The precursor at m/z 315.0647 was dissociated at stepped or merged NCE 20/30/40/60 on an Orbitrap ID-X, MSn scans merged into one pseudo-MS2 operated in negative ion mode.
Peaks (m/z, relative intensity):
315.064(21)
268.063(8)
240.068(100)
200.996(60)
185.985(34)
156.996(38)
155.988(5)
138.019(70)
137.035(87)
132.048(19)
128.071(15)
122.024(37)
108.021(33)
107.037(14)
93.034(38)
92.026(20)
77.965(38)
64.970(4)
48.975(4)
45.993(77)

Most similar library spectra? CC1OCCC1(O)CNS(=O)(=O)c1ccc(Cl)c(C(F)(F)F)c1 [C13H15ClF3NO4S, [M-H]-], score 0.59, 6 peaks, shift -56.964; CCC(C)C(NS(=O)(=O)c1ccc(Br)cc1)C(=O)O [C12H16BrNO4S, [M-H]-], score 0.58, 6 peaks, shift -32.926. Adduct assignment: [M-H]-. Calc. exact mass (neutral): 316.0729. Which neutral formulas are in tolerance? C12H16N2O6S (-2.9 ppm), C7H15Cl2FN8O (-3.2 ppm), C12H13FN2O7 (+4.1 ppm); 40 CHNOPSFCl formulas within 5 ppm. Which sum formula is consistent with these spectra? C12H16N2O6S. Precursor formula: C12H15N2O6S-. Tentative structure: CC(C)CC(NS(=O)(=O)c1ccccc1[N+](=O)[O-])C(=O)O.
